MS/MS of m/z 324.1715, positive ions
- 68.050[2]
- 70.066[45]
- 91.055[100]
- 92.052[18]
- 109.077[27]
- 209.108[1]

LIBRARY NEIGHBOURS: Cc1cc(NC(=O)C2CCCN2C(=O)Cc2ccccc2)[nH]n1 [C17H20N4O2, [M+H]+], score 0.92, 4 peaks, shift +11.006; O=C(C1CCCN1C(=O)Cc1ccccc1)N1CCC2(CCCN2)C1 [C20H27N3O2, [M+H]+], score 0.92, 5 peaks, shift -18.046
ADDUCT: [M+H]+
FORMULA: C19H21N3O2
FRAGMENTS: 109.077 C6H9N2+; 91.055 C7H7+; 70.066 C4H8N+
DIAGNOSTIC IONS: 91.055 = benzyl/tropylium; 70.066 = pyrrolinium (proline/pyrrolidine immonium)
SMILES: Cc1cccc(NC(=O)C2CCCN2C(=O)Cc2ccccc2)n1
INSTRUMENT: Bruker timsTOF Pro 2
COLLISION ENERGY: 60 eV
